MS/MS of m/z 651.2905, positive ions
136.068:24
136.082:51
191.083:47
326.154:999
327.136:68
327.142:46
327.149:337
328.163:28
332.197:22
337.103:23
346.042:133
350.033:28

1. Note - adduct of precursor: [2M+H]+
2. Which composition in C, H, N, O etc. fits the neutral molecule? C18H19N3O3
3. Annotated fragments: 191.083 C10H11N2O2+
4. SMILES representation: c1ccc(OC)c(NCc2nnc(-c3ccc(OCC)cc3)o2)c1
5. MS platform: Bruker timsTOF Pro 2
6. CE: 20 eV
